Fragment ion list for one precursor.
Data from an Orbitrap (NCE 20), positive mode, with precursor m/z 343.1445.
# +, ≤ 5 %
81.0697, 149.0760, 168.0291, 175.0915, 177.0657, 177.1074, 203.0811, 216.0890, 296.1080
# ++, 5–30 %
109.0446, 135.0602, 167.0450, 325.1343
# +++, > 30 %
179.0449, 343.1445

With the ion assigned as [M+H]+, the free molecule has mass 343.1445 - 1.0073 = 342.1372.
Q: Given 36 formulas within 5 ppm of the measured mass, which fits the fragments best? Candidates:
C17H21F3N2S -1.6 ppm, 84%
C19H19FN2O3 -2.2 ppm, 99%
C14H22N4O4S +3.1 ppm, 61%
C12H24F2N4OS2 +3.7 ppm, 58%
C14H22F4N2OS -4.9 ppm, 71%
m/z 325.1343 is explained by C19H19FN2O3 as C19H18FN2O2+; no subformula of C17H21F3N2S matches it.
We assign C19H19FN2O3, which fits the MS/MS peaks best (-2.2 ppm; RDBE = 11).
My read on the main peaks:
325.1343 C19H18FN2O2+, loss of water (H2O)
179.0449 C8H7N2O3+, loss of C11H13F
177.1074 C12H14F+, loss of C7H6N2O3
167.0450 C7H7N2O3+, loss of C12H13F
135.0602 C9H8F+, loss of C10H12N2O3
109.0446 C7H6F+, loss of C12H14N2O3; fluorobenzyl
Observed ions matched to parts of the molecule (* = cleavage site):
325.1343 *C(=O)c1cccc(C(=O)N2CCCCC2Cc2ccc(F)cc2)n1
179.0449 *CN(*)C(=O)c1cccc(C(=O)O)n1
177.1074 *CCCCC(*)Cc1ccc(F)cc1
167.0450 *N(*)C(=O)c1cccc(C(=O)O)n1
Structure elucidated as O=C(O)c1cccc(C(=O)N2CCCCC2Cc2ccc(F)cc2)n1; its formula is C19H19FN2O3.
